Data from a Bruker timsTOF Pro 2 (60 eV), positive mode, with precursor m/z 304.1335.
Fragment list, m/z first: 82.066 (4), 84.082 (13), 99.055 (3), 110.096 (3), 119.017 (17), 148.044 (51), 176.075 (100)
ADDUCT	[M+H]+
FRAGMENTS	176.075 C7H14NO2S+; 148.044 C5H10NO2S+; 119.017 C4H7O2S+; 99.055 C4H7N2O+; 84.082 C5H10N+; 82.066 C5H8N+
FORMULA	C12H21N3O4S
RDBE	4
GROUPS	amide; lactam; tertiary amine; piperazine
SMILES	CCN(CC(=O)N1CCNC(=O)C1)C1CCS(=O)(=O)C1
